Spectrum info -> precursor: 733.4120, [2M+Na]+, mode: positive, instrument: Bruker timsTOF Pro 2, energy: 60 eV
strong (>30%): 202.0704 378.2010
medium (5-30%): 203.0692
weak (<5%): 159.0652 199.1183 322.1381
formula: C18H25N7O
smiles: n12nc(C(=O)N3CC(C)(C)C3c3nccn3CC3CC3)nc1NCCC2
